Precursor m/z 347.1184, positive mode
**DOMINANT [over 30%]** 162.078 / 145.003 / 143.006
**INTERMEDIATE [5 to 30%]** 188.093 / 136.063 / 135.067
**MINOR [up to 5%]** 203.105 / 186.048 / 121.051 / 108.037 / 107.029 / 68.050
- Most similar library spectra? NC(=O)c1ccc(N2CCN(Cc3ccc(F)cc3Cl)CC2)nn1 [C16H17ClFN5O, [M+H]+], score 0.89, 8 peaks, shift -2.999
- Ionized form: [M+H]+
- Neutral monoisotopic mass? 346.1109
- Chemical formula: C16H16ClFN6
- Degree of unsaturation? 11
- Structure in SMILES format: Fc1ccc(CN2CCN(c3nccn4cnnc34)CC2)c(Cl)c1
- Instrument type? Bruker timsTOF Pro 2
- Which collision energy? 40 eV
- Collision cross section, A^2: 180.4
